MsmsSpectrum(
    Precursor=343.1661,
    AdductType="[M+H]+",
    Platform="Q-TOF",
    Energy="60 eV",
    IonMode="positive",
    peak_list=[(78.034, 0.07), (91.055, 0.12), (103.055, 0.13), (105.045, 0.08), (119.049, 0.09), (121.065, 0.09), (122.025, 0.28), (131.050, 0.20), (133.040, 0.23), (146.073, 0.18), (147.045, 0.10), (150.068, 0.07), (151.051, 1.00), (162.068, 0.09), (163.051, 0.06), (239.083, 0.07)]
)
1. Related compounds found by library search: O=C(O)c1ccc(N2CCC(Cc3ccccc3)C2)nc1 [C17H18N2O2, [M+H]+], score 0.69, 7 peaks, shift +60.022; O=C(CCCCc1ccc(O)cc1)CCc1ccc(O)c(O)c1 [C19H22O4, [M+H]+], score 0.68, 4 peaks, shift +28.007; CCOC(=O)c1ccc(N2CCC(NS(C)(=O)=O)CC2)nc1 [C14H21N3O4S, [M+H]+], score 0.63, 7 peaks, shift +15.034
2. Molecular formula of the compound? C19H22N2O4
3. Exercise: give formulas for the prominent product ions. 151.051 C7H7N2O2+, 133.040 C7H5N2O+, 122.025 C6H4NO2+
4. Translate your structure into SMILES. CCOC(=O)c1ccc(N2CCc3cc(OC)c(OC)cc3C2)nc1
